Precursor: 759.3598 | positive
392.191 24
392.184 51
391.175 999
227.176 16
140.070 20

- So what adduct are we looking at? [2M+Na]+
- Uncharged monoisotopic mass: 368.1848
- Molecular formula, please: C20H24N4O3
- functional_groups: amide, methoxy, benzene ring, pyrrolidine
- Elucidated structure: COC1CC(c2nc(C3CC3)n[nH]2)N(C(=O)C2OCCc3ccccc32)C1
- Instrument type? Bruker timsTOF Pro 2
- Which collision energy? 40 eV
- CCS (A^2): 270.9
